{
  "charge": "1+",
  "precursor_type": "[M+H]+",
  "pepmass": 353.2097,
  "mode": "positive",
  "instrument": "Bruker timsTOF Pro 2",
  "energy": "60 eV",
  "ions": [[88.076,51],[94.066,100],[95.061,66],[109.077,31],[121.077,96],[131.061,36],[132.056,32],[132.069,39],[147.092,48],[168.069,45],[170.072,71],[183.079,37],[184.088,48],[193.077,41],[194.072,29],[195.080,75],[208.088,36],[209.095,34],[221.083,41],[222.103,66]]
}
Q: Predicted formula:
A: C19H24N6O
Q: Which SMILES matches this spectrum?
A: N#Cc1ncccc1N1CCCC(c2[nH]ncc2CN2CCOCC2)C1
Q: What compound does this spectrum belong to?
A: 3-(3-{4-[(morpholin-4-yl)methyl]-1H-pyrazol-5-yl}piperidin-1-yl)pyridine-2-carbonitrile
